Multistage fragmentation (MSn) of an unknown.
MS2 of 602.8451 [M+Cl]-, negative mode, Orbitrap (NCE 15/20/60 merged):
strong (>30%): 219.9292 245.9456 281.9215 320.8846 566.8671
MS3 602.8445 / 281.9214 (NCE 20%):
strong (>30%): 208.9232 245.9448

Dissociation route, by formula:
C16H16Cl5N2O4S4-, minus C8H10Cl3NO2S2 gives C8H6Cl2NO2S2-
Q: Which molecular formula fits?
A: C16H16Cl4N2O4S4
Q: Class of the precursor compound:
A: Benzene and substituted derivatives / Benzenesulfonamides
Q: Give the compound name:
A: KC7f2
Q: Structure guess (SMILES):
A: O=S(=O)(NCCSSCCNS(=O)(=O)c1cc(Cl)ccc1Cl)c1cc(Cl)ccc1Cl
